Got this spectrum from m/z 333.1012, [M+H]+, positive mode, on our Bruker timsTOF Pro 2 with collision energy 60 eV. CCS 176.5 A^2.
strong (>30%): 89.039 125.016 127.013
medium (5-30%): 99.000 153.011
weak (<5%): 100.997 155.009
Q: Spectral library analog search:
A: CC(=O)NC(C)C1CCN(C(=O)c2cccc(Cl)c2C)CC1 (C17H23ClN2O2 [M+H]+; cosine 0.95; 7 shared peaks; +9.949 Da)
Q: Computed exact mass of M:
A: 332.0928
Q: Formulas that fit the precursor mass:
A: C11H19ClF2N2O5 (-3.4 ppm), C17H17ClN2O3 (+3.5 ppm), C20H13FN2O2 (-6.6 ppm); 79 CHNOPSFCl formulas within 10 ppm
Q: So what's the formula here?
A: C17H17ClN2O3
Q: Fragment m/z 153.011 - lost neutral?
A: C9H12N2O2
Q: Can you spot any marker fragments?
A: 125.016 = chlorobenzyl
Q: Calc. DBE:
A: 10
Q: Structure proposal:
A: c1cc(C)nc(N(CC(=O)OC)C(=O)c2cc(C)cc(Cl)c2)c1
